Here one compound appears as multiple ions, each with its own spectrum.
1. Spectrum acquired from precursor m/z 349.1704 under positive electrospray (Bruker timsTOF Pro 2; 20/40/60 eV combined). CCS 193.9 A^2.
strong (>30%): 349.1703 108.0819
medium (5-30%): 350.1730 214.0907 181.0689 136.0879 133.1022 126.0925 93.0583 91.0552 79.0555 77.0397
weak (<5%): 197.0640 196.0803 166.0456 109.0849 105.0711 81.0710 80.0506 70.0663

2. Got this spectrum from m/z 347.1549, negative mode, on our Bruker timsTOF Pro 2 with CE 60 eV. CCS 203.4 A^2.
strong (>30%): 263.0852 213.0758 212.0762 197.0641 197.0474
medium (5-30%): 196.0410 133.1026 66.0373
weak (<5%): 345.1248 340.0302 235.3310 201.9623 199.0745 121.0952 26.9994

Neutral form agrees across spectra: 348.1631 from 349.1704 as [M+H]+, 348.1622 from 347.1549 as [M-H]-.
{"formula": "C17H24N4O2S", "fragments": "from the [M+H]+ precursor, 214.0907 C10H16NO2S+; 181.0689 C10H13OS+; 136.0879 C7H10N3+; 133.1022 C10H13+; 79.0555 C6H7+", "smiles": "CC(C)(C)c1ccc(S(=O)(=O)NCc2cn(C3CCC3)nn2)cc1", "name": "4-tert-butyl-N-[(1-cyclobutyl-1H-1,2,3-triazol-4-yl)methyl]benzene-1-sulfonamide"}
